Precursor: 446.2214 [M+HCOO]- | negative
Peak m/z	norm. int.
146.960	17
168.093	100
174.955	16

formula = C21H28FN5O2
smiles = COc1cccc(NC(=O)N2CCCC(N(C)c3ncnc(C(C)C)c3F)C2)c1
instrument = Orbitrap ID-X
collision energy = NCE 60%
